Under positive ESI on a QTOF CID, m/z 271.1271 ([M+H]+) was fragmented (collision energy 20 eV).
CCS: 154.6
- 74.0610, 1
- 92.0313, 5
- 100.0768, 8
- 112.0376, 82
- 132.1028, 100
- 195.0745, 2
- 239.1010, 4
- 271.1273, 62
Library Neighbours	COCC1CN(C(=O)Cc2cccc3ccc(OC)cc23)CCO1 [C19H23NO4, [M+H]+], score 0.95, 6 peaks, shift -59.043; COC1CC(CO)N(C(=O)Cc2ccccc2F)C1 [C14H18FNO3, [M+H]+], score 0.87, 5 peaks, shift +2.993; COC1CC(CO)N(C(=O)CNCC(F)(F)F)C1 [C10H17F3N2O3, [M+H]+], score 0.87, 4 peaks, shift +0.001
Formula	C10H17F3N2O3
Precursor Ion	C10H18F3N2O3+
Neutral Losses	CH4O (methanol) to 239.1010
Smiles	C1COC(COC)CN1C(=O)CNCC(F)(F)F
Name	1-[2-(methoxymethyl)morpholin-4-yl]-2-[(2,2,2-trifluoroethyl)amino]ethan-1-one
